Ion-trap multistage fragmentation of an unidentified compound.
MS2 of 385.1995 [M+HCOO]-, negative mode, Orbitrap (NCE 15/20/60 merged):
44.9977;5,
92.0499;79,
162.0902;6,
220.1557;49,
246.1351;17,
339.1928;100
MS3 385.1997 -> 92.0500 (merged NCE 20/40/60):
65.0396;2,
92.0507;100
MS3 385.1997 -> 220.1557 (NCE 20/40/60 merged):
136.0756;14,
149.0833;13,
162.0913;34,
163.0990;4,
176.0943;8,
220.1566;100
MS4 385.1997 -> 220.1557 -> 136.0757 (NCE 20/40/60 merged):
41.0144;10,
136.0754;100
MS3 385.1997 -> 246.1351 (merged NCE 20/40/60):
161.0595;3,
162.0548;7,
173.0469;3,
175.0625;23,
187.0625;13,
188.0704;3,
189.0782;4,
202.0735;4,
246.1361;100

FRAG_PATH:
C19H25N6O3- -(C13H19N5O3)-> C6H6N-
C19H25N6O3- -(C8H7NO3)-> C11H18N5- -(C5H10N)-> C6H8N4-
C19H25N6O3- -(C7H9NO2)-> C12H16N5O-
Formula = C18H24N6O
Smiles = Cc1nc(N2CCN(C)CC2)nc(C)c1NC(=O)Nc1ccccc1
